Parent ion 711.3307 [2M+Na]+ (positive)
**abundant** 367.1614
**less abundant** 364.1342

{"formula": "C17H23F3N2O2", "rdbe": "6", "instrument": "Bruker timsTOF Pro 2", "collision_energy": "40 eV", "ccs": "252.3"}
